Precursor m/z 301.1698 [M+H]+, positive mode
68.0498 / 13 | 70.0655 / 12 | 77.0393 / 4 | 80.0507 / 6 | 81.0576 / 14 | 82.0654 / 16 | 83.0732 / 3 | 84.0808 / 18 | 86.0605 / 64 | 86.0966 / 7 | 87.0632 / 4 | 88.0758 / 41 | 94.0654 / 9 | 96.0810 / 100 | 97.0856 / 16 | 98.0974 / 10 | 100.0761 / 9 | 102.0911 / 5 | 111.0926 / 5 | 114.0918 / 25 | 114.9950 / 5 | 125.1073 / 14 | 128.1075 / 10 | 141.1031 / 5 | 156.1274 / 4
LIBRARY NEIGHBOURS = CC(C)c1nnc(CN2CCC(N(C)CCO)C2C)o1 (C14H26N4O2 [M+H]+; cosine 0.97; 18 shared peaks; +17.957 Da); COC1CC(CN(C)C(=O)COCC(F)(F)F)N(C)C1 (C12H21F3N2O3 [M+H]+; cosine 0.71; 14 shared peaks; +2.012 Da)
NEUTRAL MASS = 300.1620
FORMULA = C13H24N4O2S
FRAGMENTS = 114.0918 C6H12NO+; 96.0810 C6H10N+; 88.0758 C4H10NO+; 86.0605 C4H8NO+; 84.0808 C5H10N+
SMILES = C1CC(N(C)CCO)C(C)N1Cc1nnc(OCC)s1
INSTRUMENT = Bruker timsTOF Pro 2
COLLISION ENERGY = 60 eV
CCS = 166.6
